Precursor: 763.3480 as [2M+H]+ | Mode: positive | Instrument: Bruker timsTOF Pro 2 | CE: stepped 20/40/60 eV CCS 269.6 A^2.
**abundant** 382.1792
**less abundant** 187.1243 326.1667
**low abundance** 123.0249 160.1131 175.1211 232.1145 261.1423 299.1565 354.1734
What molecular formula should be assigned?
C19H20FN7O
Inferred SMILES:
O=C(NCC12CCCC1CN(c1ccc3nnnn3n1)C2)c1ccccc1F
